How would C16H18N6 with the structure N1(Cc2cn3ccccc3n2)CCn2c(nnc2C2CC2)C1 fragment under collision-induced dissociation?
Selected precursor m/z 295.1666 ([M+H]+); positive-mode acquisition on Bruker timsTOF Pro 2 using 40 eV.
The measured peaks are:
164.106 41 [C8H12N4+]
163.099 14 [C8H11N4+]
149.083 13 [C7H9N4+]
133.076 14 [C8H9N2+]
131.061 100 [C8H7N2+]
105.045 15 [C6H5N2+]
Collision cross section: 163.2
